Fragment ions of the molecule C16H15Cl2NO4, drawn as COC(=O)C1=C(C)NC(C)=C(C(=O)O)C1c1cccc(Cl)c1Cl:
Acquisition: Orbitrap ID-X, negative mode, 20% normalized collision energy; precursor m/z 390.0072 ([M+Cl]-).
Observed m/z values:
m_z = [208.062, 326.037, 164.072, 354.032, 150.056]
ab = [100, 7, 5, 5, 3]
